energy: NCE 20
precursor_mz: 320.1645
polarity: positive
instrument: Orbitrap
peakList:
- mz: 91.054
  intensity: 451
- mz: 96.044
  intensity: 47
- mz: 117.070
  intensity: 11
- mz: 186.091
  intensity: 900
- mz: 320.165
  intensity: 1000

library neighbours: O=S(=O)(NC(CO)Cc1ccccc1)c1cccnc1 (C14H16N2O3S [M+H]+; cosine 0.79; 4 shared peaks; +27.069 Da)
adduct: [M+H]+
neutral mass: 319.1572
formula: C21H21NO2
groups: ketone; methoxy; tertiary amine; benzene ring; pyrrolidine
smiles: COc1cccc(C2CC3C(=O)C=CC2N3Cc2ccccc2)c1
